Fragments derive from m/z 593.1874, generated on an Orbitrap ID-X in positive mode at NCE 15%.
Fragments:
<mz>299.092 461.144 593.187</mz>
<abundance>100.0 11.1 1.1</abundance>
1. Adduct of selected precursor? [M+H]+
2. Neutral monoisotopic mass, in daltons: 592.1792
3. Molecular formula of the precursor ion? C28H33O14+
4. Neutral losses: C5H8O4 (an anhydropentose) to 461.144
5. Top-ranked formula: C28H32O14
6. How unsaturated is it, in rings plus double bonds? 13
7. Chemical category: Isoflavonoids / Isoflavonoid O-glycosides
8. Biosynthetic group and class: Shikimates and Phenylpropanoids / Isoflavonoids
9. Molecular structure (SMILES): COc1ccc(-c2coc3c(OC)c(OC4OC(COC5OCC(O)(CO)C5O)C(O)C(O)C4O)ccc3c2=O)cc1
10. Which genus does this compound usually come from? Glycosmis
